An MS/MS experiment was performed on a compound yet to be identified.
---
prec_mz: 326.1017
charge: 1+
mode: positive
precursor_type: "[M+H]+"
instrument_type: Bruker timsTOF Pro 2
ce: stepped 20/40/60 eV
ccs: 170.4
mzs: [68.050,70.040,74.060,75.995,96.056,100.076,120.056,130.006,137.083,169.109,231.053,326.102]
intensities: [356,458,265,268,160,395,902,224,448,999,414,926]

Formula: C13H16ClN5O3
Smiles: COC1CC(c2ncn[nH]2)N(C(=O)Cc2c(C)noc2Cl)C1
